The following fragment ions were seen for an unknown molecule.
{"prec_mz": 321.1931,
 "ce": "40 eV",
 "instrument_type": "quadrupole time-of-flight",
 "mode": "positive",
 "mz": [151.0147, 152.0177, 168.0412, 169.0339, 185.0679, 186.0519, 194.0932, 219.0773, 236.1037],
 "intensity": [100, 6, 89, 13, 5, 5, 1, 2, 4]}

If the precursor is [M+H]+, then M = 321.1931 - 1.0073 = 320.1858 Da.
Against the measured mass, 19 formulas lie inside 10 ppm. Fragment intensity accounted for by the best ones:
C16H24N4O3 +3.1 ppm, 95%
C14H26F2N4S +3.7 ppm, 95%
C14H21FN8 -4.7 ppm, 89%
C11H25ClN8O +5.7 ppm, 95%
Coverage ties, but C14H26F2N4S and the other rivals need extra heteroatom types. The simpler C16H24N4O3 is right (+3.1 ppm; RDBE 7).
Diagnostic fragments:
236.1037 C11H14N3O3+, loss of C5H11N
185.0679 C6H9N4O3+, loss of C10H16
168.0412 C6H6N3O3+, loss of C10H19N
151.0147 C6H3N2O3+, loss of C10H22N2
This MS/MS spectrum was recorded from Cn1nc(C(=O)NC2(C)CCC2)c(O)c1C(=O)NC1(C)CCC1, which has the formula C16H24N4O3.
